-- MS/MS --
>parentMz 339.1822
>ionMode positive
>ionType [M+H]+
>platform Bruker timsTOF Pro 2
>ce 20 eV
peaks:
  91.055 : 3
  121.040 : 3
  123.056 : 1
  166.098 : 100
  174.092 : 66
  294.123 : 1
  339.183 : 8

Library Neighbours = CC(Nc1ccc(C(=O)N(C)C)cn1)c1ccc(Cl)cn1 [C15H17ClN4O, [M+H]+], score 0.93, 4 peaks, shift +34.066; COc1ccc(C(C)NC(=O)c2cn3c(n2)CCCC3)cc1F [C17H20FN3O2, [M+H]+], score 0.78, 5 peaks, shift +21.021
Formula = C19H22N4O2
Diagnostic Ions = 91.055 = benzyl/tropylium
Smiles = CN(C)C(=O)c1ccc(NC2CC(=O)N(Cc3ccccc3)C2)nc1
